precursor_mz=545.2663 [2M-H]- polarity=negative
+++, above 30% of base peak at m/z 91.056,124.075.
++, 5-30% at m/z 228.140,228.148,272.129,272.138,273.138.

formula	C16H19NO3
precursor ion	C32H37N2O6-
fragments	272.129 C16H18NO3-; 228.140 C15H18NO-; 124.075 C7H10NO-; 91.056 C7H7-
smiles	c1(C(=O)O)cccc(CCNC(=O)C2CC2C2CC2)c1
instrument	Bruker timsTOF Pro 2
collision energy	60 eV
ccs	230.0
